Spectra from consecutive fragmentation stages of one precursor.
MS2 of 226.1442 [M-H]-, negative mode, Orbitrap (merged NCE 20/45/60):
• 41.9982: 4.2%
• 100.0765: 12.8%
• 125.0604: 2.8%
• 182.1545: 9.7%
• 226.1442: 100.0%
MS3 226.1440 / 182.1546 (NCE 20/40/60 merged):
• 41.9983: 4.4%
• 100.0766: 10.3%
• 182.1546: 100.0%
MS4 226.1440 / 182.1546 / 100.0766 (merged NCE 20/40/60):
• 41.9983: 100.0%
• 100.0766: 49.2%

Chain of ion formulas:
C12H20NO3-, minus CO2 gives C11H20NO-, minus C6H10 gives C5H10NO-
{"formula": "C12H21NO3", "smiles": "CC(C)(C)C(=O)NC1CCC(C(=O)O)CC1", "name": "4-(2,2-dimethylpropanamido)cyclohexane-1-carboxylic acid"}
